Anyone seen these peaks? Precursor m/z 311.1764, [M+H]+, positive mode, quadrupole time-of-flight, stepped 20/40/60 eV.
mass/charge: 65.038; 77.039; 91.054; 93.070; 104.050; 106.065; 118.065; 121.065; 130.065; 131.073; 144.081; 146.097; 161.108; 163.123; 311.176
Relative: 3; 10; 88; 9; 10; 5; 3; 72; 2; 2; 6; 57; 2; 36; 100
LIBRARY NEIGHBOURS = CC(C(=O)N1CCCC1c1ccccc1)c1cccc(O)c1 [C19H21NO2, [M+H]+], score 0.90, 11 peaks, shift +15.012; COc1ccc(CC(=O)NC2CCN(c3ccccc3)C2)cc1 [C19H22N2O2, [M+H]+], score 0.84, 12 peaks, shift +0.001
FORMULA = C19H22N2O2
FRAGMENTS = 163.123 C10H15N2+, 146.097 C10H12N+, 121.065 C8H9O+, 91.054 C7H7+, 77.039 C6H5+
DIAGNOSTIC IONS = 91.054 = benzyl/tropylium, 77.039 = phenyl
GROUPS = amide, methoxy, aniline nitrogen, benzene ring, pyrrolidine
SMILES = COc1ccccc1CC(=O)NC1CCN(c2ccccc2)C1
NAME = 2-(2-methoxyphenyl)-N-(1-phenylpyrrolidin-3-yl)acetamide
